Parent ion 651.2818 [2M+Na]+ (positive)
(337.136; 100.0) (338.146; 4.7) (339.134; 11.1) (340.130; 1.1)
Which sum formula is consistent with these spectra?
C18H22N2OS
Which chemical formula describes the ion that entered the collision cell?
C36H44N4NaO2S2+
Instrument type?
Bruker timsTOF Pro 2
Energy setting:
20/40/60 eV combined
CCS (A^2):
239.7
